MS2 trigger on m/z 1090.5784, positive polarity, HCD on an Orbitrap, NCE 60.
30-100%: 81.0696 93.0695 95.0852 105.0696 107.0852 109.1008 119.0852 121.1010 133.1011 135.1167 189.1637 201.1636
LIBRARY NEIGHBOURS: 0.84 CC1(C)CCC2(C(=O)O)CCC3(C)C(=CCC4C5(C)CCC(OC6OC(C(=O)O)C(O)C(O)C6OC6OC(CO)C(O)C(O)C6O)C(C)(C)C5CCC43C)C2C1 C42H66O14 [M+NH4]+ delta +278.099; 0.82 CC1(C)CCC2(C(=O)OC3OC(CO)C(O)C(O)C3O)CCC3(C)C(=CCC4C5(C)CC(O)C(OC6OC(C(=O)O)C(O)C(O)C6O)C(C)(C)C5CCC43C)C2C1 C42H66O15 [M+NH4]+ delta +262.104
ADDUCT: [M+NH4]+
FORMULA: C53H84O22
CLASS: Terpene glycosides
SMILES: C12(C)CCC3C(C)(C)C(OC4OC(C(=O)O)C(O)C(O)C4OC4OCC(O)C(OC5OC(C)C(O)C(O)C5O)C4O)CCC3(C)C1CC=C1C3CC(C)(C)CCC3(C(=O)OC3OC(CO)C(O)C(O)C3O)CCC12C
